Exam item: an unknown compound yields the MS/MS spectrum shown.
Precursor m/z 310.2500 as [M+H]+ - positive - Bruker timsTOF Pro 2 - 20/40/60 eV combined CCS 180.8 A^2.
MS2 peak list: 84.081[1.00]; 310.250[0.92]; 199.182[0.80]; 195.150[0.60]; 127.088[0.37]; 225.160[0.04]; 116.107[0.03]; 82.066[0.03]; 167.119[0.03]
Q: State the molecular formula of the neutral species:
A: C17H31N3O2
Q: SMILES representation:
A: CC1CN(CC2CCCN2C(=O)NCC2CCC2)CC(C)O1
